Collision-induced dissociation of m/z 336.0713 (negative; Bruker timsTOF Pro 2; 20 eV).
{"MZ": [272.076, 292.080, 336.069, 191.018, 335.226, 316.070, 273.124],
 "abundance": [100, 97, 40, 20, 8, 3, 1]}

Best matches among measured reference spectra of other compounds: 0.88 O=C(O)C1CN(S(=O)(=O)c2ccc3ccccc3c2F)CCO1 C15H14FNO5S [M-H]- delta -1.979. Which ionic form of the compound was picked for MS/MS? [M-H]-. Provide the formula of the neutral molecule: C16H16FNO4S. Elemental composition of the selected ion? C16H15FNO4S-. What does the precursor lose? CO2 (carbon dioxide) to 292.080. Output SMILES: c1cccc2ccc(S(=O)(=O)N3CCCC(C(=O)O)C3)c(F)c12.
